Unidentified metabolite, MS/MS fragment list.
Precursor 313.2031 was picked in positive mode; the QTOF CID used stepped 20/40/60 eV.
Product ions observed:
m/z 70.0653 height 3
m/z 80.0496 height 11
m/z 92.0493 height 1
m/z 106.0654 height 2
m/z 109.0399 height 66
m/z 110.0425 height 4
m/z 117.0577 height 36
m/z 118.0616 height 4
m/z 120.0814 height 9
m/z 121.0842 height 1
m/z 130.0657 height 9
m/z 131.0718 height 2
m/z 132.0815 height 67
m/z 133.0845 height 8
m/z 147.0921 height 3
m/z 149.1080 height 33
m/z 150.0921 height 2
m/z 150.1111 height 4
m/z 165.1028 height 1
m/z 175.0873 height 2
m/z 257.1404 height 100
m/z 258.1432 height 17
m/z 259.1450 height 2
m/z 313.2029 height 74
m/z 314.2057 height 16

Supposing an [M+H]+ ion, M works out to 313.2031 - 1.0073 = 312.1958 Da.
19 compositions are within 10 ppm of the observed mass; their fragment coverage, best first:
C18H24N4O +2.6 ppm, 86%
C8H22F2N10O +3.9 ppm, 63%
C15H25FN4O2 -1.1 ppm, 59%
Formula C18H24N4O matches the most product ion signal (+2.6 ppm, 9 rings plus double bonds).
Identify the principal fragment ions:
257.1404 C14H17N4O+, loss of butene (C4H8)
149.1080 C9H13N2+, loss of C9H12N2O
132.0815 C9H10N+, loss of C9H15N3O
130.0657 C9H8N+, loss of C9H17N3O
120.0814 C8H10N+, loss of C10H15N3O
117.0577 C8H7N+, loss of C10H18N3O
109.0399 C5H5N2O+, loss of C13H20N2
80.0496 C5H6N+, loss of C13H19N3O
Annotation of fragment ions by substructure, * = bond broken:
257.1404 *n1nc(C(=O)N2CCCC2c2ccccn2)cc1C
149.1080 *N1CCCC1c1ccccn1
132.0815 *CCCC(*)c1ccccn1
130.0657 *CCCC(*)c1ccccn1
The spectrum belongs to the C18H24N4O compound Cc1cc(C(=O)N2CCCC2c2ccccn2)nn1C(C)(C)C.
